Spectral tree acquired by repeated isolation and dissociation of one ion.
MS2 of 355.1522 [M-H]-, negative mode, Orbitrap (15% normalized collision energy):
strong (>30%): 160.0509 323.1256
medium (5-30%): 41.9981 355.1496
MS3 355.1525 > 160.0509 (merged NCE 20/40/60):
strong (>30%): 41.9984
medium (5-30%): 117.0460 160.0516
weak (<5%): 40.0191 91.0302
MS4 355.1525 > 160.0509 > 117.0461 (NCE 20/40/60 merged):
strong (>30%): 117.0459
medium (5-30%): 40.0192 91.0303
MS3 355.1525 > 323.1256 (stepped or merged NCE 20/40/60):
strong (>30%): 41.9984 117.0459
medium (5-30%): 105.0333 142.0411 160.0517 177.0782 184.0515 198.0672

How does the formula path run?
C17H19N6O3- -(C9H13N3O2)-> C8H6N3O- -(CHNO)-> C7H5N2-
C17H19N6O3- -(CH4O)-> C16H15N6O2-
Composition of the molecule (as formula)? C17H20N6O3
Structure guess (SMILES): CCn1c(C2CC(OC)CN2C(=O)c2ccc3nccn3c2)n[nH]c1=O
